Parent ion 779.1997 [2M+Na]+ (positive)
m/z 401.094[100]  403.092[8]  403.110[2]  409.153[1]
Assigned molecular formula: C18H19FN2O4S. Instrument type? Bruker timsTOF Pro 2. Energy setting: 20 eV. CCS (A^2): 264.9.
